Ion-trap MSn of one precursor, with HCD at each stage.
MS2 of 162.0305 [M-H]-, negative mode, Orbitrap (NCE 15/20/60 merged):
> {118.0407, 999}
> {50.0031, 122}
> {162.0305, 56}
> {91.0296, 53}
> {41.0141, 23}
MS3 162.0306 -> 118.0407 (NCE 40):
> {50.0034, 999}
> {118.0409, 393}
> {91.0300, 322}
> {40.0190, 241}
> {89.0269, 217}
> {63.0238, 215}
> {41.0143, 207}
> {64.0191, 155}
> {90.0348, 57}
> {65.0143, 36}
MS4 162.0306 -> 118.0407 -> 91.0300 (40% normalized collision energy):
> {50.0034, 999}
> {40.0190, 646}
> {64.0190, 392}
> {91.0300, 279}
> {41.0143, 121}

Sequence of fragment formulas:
C7H4N3O2- -(CO2)-> C6H4N3- -(CHN)-> C5H3N2-
What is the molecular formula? C7H5N3O2. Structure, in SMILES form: O=C(O)c1cccc2nncn12. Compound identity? [1,2,4]TRIAZOLO[4,3-A]PYRIDINE-5-CARBOXYLIC ACID.
